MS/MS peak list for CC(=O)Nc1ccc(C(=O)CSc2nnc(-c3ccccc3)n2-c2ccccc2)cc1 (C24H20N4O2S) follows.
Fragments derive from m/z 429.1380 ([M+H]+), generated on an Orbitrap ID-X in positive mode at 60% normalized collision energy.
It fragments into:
strong (>30%): 106.0650 [C7H8N+] 222.1027 [C14H12N3+] 252.0591 [C14H10N3S+]
medium (5-30%): 103.0541 [C8H7+] 104.0493 [C7H6N+] 105.0334 [C7H5O+] 120.0443 [C7H6NO+] 131.0603 138.0371 [C7H8NS+] 149.0167 166.0322 [C8H8NOS+] 254.0748 [C14H12N3S+]
